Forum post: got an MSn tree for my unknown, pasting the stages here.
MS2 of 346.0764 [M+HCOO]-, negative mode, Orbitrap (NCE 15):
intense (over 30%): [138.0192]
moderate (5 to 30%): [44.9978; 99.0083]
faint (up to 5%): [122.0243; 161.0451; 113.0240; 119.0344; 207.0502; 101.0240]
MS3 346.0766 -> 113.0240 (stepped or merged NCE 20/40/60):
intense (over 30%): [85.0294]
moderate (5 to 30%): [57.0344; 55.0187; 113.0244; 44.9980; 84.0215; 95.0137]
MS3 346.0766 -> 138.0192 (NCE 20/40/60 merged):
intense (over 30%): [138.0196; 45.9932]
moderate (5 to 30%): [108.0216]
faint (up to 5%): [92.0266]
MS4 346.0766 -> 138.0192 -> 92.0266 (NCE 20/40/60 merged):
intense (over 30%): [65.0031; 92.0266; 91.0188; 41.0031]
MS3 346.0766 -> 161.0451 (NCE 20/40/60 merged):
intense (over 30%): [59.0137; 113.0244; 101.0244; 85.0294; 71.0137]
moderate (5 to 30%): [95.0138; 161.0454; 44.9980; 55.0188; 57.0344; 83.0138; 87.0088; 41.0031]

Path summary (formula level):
C13H16NO10- -(C8H11NO7)-> C5H5O3-
C13H16NO10- -(C7H12O7)-> C6H4NO3- -(NO2)-> C6H4O-
C13H16NO10- -(C7H7NO5)-> C6H9O5-
1. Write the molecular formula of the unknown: C12H15NO8
2. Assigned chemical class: Organic oxygen compounds > Organooxygen compounds > Carbohydrates and carbohydrate conjugates
3. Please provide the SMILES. C1(Oc2ccccc2[N+](=O)[O-])OC(CO)C(O)C(O)C1O
